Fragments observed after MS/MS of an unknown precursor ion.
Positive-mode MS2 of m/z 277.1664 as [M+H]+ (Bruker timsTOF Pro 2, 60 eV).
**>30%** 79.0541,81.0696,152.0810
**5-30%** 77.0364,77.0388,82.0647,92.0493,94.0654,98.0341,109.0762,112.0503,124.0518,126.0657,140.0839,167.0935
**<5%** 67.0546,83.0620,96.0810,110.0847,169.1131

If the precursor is [M+H]+, then M = 277.1664 - 1.0073 = 276.1591 Da.
A 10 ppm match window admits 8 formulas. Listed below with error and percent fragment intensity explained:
C14H20N4O2 +1.8 ppm, 45%
C11H21FN4O3 -2.3 ppm, 35%
C12H25N2O3P -4.2 ppm, 35%
C9H21ClN8 +4.9 ppm, 43%
Most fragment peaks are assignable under C14H20N4O2, so it is kept (+1.8 ppm, RDBE 7).
Product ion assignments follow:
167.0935 C7H11N4O+, loss of C7H10O
124.0518 C5H6N3O+, loss of C9H15NO
94.0654 C6H8N+, loss of C8H13N3O2
82.0647 C5H8N+, loss of C9H13N3O2
81.0696 C6H9+, loss of C8H12N4O2
79.0541 C6H7+, loss of C8H14N4O2
77.0388 C6H5+, loss of C8H16N4O2
Candidate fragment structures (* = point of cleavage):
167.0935 *N1CCC(c2nc(=O)[nH][nH]2)CC1
82.0647 *C1CCN(*)CC1
81.0696 *C1CC2CC2C1
79.0541 *C1CC2CC2C1
Thus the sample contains 5-{1-[(1R,3r,5S)-bicyclo[3.1.0]hexane-3-carbonyl]piperidin-4-yl}-2,3-dihydro-1H-1,2,4-triazol-3-one (C14H20N4O2), drawn as O=C(C1CC2CC2C1)N1CCC(c2nc(=O)[nH][nH]2)CC1.
